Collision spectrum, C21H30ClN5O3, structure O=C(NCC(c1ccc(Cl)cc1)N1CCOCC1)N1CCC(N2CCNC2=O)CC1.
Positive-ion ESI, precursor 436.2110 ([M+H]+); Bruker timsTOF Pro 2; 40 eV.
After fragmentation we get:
84.081:7[C5H10N+] 87.055:19[C3H7N2O+] 88.076:41[C4H10NO+] 125.072:7[C6H9N2O+] 153.103:6[C8H13N2O+] 162.011:9[C9H5ClN+] 168.078:11[C7H10N3O2+] 170.130:38[C8H16N3O+] 180.022:50[C9H7ClNO+] 196.109:100[C9H14N3O2+] 267.090:19[C13H16ClN2O2+] 349.142:4[C17H22ClN4O2+]
CCS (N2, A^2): 201.2
